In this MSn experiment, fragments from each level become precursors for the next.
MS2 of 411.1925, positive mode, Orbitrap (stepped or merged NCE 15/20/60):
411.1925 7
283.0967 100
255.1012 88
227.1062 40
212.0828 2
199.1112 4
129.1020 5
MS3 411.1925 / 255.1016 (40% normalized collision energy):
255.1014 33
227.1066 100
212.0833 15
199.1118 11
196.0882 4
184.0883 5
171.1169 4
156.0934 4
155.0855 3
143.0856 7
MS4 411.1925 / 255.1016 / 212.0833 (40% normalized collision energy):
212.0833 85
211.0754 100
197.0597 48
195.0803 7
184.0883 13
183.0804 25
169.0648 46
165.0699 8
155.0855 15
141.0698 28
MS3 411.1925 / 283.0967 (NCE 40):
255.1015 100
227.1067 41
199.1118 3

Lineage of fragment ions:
C23H27N2O5+, minus C7H12N2O2 gives C16H15O3+, minus C2H3O gives C14H12O2+
C23H27N2O5+, minus C6H12N2O gives C17H15O4+
ADDUCT: [M+H]+
FORMULA: C23H26N2O5
SMILES: Cc1oc2c(C)c3oc(=O)c(CC(=O)N4CCC(C(N)=O)CC4)c(C)c3cc2c1C
